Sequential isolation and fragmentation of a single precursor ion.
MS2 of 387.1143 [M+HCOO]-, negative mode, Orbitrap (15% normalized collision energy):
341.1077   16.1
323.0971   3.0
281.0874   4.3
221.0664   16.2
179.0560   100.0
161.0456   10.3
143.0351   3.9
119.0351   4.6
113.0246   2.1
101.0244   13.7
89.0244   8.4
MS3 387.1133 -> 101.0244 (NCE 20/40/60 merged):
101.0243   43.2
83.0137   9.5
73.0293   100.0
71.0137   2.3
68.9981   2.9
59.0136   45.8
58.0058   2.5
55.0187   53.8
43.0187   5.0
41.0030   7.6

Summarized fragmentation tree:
C13H23O13- -(C9H18O10)-> C4H5O3-
Identify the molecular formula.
C12H22O11
Compound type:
Fatty Acyls / Fatty acyl glycosides
Inferred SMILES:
O=CC(O)C(O)C(O)C(O)COC1OC(CO)C(O)C(O)C1O
Record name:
Melibiose, pure
